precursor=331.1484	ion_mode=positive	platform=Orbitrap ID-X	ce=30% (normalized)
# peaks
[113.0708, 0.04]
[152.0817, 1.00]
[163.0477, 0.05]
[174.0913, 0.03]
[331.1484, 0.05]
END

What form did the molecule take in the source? [M+H]+
Which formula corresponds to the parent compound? C13H17F3N6O
Peak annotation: 163.0477 C6H6F3N2+, 152.0817 C7H10N3O+
Substructures: urea; pyrazole; trifluoromethyl
Top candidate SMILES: CCc1nn(C)cc1NC(=O)NCc1cc(C(F)(F)F)nn1C
